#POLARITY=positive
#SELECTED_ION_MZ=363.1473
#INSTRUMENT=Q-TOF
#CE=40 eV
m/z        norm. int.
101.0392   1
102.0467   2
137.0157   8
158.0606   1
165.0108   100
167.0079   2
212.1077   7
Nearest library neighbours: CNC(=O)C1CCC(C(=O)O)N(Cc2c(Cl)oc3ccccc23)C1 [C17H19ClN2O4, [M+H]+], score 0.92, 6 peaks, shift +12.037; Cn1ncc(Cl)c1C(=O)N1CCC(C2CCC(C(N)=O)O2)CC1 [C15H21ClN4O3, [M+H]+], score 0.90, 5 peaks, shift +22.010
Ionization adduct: [M+H]+
Determine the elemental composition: C19H23ClN2O3
Q: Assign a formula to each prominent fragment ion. 212.1077 C14H14NO+; 165.0108 C9H6ClO+; 137.0157 C8H6Cl+
Suggested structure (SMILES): c1cccc2oc(Cl)c(CN3CCC(C(O)C(=O)NC4CC4)CC3)c12
